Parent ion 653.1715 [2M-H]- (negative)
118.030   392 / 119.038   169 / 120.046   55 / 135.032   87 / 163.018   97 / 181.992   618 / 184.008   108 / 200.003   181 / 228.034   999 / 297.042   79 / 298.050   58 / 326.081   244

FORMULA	C13H17N3O5S
SMILES	CCONC(=O)c1cccc(S(=O)(=O)N2CCNC(=O)C2)c1
INSTRUMENT	Bruker timsTOF Pro 2
COLLISION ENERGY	60 eV
CCS	233.2
